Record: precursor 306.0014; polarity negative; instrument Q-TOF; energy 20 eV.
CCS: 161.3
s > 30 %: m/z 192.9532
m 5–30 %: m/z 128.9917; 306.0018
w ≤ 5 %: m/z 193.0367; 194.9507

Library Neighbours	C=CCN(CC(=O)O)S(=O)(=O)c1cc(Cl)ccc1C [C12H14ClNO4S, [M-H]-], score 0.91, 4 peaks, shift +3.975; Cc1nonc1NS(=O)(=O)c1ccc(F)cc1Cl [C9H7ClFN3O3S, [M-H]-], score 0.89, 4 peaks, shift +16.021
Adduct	[M-H]-
Neutral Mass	307.0081
Formula	C11H11ClFNO4S
Precursor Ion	C11H10ClFNO4S-
Smiles	C(=O)(O)C1CCCN1S(=O)(=O)c1ccc(F)c(Cl)c1
